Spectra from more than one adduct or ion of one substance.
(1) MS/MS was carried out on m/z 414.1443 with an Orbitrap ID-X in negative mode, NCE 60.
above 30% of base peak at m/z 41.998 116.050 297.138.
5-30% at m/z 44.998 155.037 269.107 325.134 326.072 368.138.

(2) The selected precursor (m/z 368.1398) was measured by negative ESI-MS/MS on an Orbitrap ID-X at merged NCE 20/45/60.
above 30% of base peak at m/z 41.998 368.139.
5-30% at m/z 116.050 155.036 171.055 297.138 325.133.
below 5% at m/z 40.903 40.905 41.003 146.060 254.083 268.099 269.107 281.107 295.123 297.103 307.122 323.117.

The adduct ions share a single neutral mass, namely 369.1461 from 414.1443 as [M+HCOO]-; 369.1471 from 368.1398 as [M-H]-.
Formula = C23H19N3O2
Fragments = from the [M-H]- precursor, 325.133 C22H17N2O-; 297.138 C21H17N2-; 171.055 C10H7N2O-; 116.050 C8H6N-; 41.998 CNO-
Class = Organoheterocyclic compounds > Indoles and derivatives > Indoles
Name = Tivantinib
Smiles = O=C1NC(=O)C(c2cn3c4c(cccc24)CCC3)C1c1c[nH]c2ccccc12
